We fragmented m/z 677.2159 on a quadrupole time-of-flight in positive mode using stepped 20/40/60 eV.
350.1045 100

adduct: [2M+Na]+
formula: C15H21NO5S
